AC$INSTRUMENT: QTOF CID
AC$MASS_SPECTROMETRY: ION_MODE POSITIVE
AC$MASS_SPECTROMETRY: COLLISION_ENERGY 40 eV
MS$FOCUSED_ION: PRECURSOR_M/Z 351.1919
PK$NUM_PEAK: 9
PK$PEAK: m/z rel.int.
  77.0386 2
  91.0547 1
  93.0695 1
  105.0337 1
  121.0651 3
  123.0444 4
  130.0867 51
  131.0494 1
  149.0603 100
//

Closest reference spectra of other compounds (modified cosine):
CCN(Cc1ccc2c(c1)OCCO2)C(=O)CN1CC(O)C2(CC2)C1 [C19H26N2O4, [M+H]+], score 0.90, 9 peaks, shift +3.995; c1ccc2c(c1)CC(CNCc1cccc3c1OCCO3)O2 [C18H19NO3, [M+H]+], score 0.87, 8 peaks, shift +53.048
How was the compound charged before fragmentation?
[M+H]+
What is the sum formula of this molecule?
C18H26N2O5
Which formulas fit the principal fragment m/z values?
149.0603 C9H9O2+, 130.0867 C6H12NO2+, 123.0444 C7H7O2+
What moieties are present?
amide, alcohol, tertiary amine, benzene ring, pyrrolidine
Report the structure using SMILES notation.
CCN(Cc1ccc2c(c1)OCCO2)C(=O)CN1CC(O)CC1CO
